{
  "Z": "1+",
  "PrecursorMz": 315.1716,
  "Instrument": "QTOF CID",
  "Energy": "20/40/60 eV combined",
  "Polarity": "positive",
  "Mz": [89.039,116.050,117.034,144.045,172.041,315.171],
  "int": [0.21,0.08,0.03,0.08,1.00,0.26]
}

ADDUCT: [M+H]+
NEUTRAL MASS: 314.1630
PRECURSOR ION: C18H23N2O3+
FRAGMENTS: 172.041 C10H6NO2+; 144.045 C9H6NO+; 117.034 C8H5O+; 116.050 C8H6N+; 89.039 C7H5+
FORMULA: C18H22N2O3
RDBE: 9
GROUPS: amide, benzene ring, morpholine
SMILES: C1COCC(CC(C)C)N1C(=O)c1ccc(-c2cnco2)cc1
